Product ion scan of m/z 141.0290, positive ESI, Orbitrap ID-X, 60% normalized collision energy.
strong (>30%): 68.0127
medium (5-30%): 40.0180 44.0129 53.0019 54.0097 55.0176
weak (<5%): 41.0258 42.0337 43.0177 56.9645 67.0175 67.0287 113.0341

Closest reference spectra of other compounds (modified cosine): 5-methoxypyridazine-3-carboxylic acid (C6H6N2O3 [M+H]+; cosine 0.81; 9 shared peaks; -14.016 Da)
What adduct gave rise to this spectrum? [M+H]+
Exact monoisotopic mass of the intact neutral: 140.0222
Which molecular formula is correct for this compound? C5H4N2O3
Assigned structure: O=C(O)c1n[nH]ccc1=O
